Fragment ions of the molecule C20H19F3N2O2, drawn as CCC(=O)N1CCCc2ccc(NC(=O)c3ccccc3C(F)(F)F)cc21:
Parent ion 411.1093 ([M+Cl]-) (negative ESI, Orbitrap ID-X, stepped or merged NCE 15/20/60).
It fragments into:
High (30-100%): 145.0262, 375.1323
Mid (5-30%): 173.0711
Low (0-5%): 279.0911
